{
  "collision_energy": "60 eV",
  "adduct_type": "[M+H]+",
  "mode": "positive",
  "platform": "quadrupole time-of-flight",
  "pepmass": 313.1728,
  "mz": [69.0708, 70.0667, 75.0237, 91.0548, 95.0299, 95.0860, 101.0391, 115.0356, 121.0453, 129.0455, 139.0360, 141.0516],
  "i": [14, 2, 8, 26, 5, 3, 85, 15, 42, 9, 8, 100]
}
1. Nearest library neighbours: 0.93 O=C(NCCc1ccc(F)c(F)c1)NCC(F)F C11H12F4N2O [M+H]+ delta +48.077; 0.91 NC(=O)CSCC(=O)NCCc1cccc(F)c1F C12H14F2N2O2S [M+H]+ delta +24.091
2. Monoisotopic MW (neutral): 312.1649
3. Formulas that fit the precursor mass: C13H23F3N2O3 (-1.8 ppm), C16H22F2N2O2 (+1.9 ppm), C9H25N6O4P (-6.3 ppm); 27 CHNOPSFCl formulas within 10 ppm
4. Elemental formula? C16H22F2N2O2
5. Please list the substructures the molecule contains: urea, benzene ring, aryl fluoride
6. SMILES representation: CC1CC(NC(=O)NCCc2ccc(F)c(F)c2)CC(C)O1
